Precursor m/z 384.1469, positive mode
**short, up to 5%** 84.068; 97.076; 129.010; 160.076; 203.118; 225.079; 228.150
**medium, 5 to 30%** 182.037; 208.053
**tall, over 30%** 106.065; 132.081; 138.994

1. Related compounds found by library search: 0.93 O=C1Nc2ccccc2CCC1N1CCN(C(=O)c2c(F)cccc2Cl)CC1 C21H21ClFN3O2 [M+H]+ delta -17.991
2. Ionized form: [M+H]+
3. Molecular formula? C21H22ClN3O2
4. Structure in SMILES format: O=C1Nc2ccccc2CCC1N1CCN(C(=O)c2cccc(Cl)c2)CC1
5. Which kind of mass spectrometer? Orbitrap ID-X
6. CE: NCE 45%
